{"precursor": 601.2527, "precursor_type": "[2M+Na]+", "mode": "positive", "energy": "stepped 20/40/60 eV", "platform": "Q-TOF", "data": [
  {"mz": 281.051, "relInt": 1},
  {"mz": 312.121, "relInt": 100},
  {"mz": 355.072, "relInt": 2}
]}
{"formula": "C16H19NO4", "precursor_ion": "C32H38N2NaO8+"}
